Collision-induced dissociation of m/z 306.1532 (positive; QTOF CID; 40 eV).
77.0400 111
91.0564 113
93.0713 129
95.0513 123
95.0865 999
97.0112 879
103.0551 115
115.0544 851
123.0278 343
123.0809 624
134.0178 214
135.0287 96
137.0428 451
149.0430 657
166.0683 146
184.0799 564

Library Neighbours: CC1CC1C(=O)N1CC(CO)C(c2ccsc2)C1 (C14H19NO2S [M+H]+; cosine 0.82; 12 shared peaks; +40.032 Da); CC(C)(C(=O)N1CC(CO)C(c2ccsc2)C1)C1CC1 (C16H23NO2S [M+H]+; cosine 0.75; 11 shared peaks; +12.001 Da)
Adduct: [M+H]+
Candidate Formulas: C17H23NO2S (+3.2 ppm), C7H21F2N7O2S (+4.5 ppm), C14H21F2NO4 (+6.7 ppm), C10H20FN7OS (+8.2 ppm), C12H21F2N5S (-8.7 ppm); 22 CHNOPSFCl formulas within 10 ppm
Formula: C17H23NO2S
Fragments: 149.0430 C9H9S+; 97.0112 C5H5S+; 95.0865 C7H11+
Smiles: O=C(C1C2CCCCC21)N1CC(CO)C(c2ccsc2)C1
